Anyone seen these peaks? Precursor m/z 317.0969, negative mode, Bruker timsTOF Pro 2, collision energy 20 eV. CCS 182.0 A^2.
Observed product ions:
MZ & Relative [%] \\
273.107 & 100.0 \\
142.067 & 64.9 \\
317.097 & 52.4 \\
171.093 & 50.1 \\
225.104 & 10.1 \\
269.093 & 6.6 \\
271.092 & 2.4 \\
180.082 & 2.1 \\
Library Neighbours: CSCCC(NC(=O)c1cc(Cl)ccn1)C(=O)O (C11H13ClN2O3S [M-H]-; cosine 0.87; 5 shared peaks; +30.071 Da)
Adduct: [M-H]-
Formula: C16H18N2O3S
Neutral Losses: CO2 (carbon dioxide) to 273.107; CH4S (methanethiol) to 269.093
Smiles: C(=O)(O)C(CCSC)NC(=O)c1cc(C)nc2ccccc12
